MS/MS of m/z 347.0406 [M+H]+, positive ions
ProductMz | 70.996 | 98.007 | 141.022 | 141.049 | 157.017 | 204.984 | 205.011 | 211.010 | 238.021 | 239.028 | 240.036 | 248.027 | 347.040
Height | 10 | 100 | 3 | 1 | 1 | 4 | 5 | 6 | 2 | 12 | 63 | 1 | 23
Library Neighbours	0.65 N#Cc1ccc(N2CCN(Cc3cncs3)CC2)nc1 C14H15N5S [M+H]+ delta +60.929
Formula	C12H15ClN4O2S2
Fragments	204.984 C6H6ClN2O2S+, 98.007 C4H4NS+
Groups	sulfonamide; pyridine; thiazole; aryl chloride
Smiles	c1(Cl)cc(S(=O)(=O)N(C)Cc2cscn2)cnc1NCC
Instrument	Bruker timsTOF Pro 2
Collision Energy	stepped 20/40/60 eV
Ccs	176.6
